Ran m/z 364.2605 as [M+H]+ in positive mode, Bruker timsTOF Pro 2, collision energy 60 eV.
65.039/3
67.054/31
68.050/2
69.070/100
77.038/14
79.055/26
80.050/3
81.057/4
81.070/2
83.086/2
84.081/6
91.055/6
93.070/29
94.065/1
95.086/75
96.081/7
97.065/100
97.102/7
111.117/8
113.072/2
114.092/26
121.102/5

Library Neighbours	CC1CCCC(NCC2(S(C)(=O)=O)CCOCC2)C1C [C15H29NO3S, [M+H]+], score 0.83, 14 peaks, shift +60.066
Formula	C20H33N3O3
Fragments	97.065 C6H9O+, 95.086 C7H11+, 69.070 C5H9+
Smiles	C(=O)(CC1CCCC(C)C1)NC(c1nc(C(C)C)no1)C1CCOCC1
